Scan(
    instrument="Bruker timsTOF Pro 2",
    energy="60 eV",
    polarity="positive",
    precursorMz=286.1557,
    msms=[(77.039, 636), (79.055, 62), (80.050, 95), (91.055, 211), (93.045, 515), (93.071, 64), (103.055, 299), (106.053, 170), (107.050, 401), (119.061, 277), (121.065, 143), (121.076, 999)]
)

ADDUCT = [M+H]+
FORMULA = C16H19N3O2
SMILES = Cc1nccnc1C(C)NC(=O)CCc1cccc(O)c1
